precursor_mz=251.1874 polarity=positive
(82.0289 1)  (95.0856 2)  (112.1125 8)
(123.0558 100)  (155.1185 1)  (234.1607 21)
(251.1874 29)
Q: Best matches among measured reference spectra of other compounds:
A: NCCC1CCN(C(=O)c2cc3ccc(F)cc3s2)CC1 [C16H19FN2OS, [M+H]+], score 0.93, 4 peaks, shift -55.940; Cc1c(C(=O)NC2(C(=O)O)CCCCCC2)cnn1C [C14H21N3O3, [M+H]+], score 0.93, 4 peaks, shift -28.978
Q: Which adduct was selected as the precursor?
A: [M+H]+
Q: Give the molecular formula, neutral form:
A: C13H22N4O
Q: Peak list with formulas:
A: 234.1607 C13H20N3O+, 123.0558 C6H7N2O+, 112.1125 C7H14N+
Q: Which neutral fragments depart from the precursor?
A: H3N (ammonia) to 234.1607
Q: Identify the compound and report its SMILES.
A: Cc1c(C(=O)N2CCCC(C)C2CN)cnn1C
Q: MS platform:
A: Bruker timsTOF Pro 2
Q: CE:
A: 20/40/60 eV combined
Q: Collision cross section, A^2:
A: 161.9
